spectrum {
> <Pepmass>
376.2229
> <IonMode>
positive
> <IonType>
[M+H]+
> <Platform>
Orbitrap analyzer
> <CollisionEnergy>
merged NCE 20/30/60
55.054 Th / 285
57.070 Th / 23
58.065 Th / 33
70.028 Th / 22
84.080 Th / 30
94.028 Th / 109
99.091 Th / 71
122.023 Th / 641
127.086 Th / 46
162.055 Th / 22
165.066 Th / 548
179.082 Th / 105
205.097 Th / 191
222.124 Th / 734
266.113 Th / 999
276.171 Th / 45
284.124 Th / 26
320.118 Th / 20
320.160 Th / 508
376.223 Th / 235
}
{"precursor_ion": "C20H30N3O4+", "fragments": "320.160 C16H22N3O4+, 266.113 C12H16N3O4+, 222.124 C11H16N3O2+, 165.066 C8H9N2O2+, 122.023 C6H4NO2+", "neutral_losses": "C4H8 (butene) to 320.160", "formula": "C20H29N3O4", "groups": "amide; carbamate; pyridine; piperazine", "smiles": "CC1CN(C(=O)OC(C)(C)C)CCN1C(=O)c1ccnc(OCC2CC2)c1", "name": "tert-butyl 4-[2-(cyclopropylmethoxy)pyridine-4-carbonyl]-3-methylpiperazine-1-carboxylate"}
